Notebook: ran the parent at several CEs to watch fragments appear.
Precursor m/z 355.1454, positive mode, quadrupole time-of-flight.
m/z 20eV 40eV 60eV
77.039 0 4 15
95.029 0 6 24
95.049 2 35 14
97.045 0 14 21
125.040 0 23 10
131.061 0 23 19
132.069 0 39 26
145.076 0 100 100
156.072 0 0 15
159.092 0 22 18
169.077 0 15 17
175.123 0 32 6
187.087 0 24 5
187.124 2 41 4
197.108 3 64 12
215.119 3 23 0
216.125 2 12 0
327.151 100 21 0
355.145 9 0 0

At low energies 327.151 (C19H20FN2O2+) dominates the spectrum; 145.076 (C9H9N2+) does so at high energies.
Precursor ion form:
[M+H]+
Peak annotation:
327.151 C19H20FN2O2+, 216.125 C13H16N2O+, 175.123 C11H15N2+, 159.092 C10H11N2+, 145.076 C9H9N2+, 132.069 C8H8N2+, 131.061 C8H7N2+, 125.040 C7H6FO+
Top-ranked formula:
C20H19FN2O3
Resolved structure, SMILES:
O=C(COc1ccccc1F)N1c2ccccc2NC(=O)C12CCCC2
